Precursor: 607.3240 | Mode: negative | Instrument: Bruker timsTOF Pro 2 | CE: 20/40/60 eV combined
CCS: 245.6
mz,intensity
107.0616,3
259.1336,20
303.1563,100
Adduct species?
[2M-H]-
Formula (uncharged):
C14H20N6O2
SMILES:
c12[nH]nc(C(=O)NCc3nnc(C)n3C)c1CC(C)OC2C
